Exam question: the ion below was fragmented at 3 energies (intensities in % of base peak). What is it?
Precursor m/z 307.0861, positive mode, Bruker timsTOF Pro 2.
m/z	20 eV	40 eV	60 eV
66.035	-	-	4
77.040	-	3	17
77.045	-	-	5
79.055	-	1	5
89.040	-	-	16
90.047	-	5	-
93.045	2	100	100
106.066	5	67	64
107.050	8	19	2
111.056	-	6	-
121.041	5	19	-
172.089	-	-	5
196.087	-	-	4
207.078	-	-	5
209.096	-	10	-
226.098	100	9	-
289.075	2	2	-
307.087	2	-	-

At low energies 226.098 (C13H12N3O+) dominates the spectrum; 93.045 (C5H5N2+) does so at high energies.
Question: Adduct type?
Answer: [M+H]+
Question: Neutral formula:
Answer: C13H14N4O3S
Question: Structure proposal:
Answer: Cc1cnc(C(=O)Nc2ccc(CS(N)(=O)=O)cc2)cn1
Question: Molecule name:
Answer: 5-methyl-N-[4-(sulfamoylmethyl)phenyl]pyrazine-2-carboxamide
